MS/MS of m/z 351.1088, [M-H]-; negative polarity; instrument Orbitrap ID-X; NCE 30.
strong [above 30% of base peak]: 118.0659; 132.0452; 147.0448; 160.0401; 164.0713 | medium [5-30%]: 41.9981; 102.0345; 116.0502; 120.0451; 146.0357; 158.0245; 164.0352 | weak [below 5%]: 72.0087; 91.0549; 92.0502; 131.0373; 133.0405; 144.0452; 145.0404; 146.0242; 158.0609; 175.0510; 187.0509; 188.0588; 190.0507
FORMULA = C18H16N4O4
SMILES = O=C(Cn1nnc2ccccc2c1=O)NC(Cc1ccccc1)C(=O)O
